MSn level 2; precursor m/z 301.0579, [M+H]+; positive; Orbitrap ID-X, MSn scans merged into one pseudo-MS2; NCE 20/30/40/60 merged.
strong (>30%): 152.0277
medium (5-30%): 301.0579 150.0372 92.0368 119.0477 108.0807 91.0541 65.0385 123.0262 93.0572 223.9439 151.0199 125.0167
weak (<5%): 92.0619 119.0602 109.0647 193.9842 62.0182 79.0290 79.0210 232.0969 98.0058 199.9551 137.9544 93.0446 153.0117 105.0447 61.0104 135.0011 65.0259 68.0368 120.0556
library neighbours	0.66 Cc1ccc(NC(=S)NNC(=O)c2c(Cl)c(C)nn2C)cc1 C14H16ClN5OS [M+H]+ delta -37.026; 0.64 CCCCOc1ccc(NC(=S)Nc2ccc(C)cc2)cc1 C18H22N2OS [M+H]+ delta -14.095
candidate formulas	C9H15F2N2O3PS (-0.9 ppm), C14H12N4S2 (+1.0 ppm), C9H4F4N8 (+3.7 ppm), C11H5FN8O2 (-4.4 ppm); 29 CHNOPSFCl formulas within 5 ppm
formula	C14H12N4S2
fragments	152.0277 C6H6N3S+; 150.0372 C8H8NS+; 108.0807 C7H10N+
smiles	c1cc(C)ccc1NC(=S)Nc1ccc2nsnc2c1
